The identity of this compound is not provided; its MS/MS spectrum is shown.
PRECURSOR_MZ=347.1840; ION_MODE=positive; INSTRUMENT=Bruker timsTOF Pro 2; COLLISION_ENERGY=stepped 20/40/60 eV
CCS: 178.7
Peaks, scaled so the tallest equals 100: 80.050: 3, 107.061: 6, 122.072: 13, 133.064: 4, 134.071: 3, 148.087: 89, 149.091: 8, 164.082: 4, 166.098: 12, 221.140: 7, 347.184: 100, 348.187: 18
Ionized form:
[M+H]+
Suggest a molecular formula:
C16H22N6O3
Structure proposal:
Cc1cc(NC(=O)CN2CCOC(CN(C)c3cccnn3)C2)no1
